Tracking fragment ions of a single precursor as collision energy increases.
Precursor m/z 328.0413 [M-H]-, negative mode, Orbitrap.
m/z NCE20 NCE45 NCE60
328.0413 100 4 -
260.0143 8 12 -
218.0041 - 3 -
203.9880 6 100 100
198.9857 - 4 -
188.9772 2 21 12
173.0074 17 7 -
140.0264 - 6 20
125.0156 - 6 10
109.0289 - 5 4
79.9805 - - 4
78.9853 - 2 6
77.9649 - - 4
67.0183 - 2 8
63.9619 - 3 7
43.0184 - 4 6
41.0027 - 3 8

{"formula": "C14H16ClNO4S", "smiles": "c1(C)c(Cl)cccc1S(=O)(=O)NCCC(O)c1ccco1"}
